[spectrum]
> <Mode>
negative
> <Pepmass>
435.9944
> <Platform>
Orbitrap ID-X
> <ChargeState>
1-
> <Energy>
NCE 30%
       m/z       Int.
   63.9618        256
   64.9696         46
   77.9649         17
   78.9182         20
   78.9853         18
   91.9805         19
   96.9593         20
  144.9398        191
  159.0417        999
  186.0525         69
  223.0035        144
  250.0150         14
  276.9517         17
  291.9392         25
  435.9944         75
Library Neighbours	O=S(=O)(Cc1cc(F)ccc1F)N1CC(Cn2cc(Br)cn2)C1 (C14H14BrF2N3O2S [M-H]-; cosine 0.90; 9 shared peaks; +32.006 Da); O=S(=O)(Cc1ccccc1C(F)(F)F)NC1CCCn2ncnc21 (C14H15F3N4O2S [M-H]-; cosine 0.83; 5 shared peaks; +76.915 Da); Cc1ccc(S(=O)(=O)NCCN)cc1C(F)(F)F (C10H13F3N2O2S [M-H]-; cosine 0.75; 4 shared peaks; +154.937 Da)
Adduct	[M-H]-
Formula	C15H15BrF3N3O2S
Fragments	64.9696 HO2S-; 63.9618 O2S-
Diagnostic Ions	78.9182 = bromide
Smiles	O=S(=O)(Cc1ccc(C(F)(F)F)cc1)N1CC(Cn2cc(Br)cn2)C1
